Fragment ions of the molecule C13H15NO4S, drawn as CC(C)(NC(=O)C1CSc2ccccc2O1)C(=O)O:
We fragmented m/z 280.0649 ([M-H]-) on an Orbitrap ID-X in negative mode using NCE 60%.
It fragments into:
{65.0391;0.025 [C5H5-] 93.0341;0.043 [C6H5O-] 97.0112;0.027 [C5H5S-] 102.0555;0.154 [C4H8NO2-] 123.9983;0.115 [C6H4OS-] 125.0060;1.000 [C6H5OS-]}
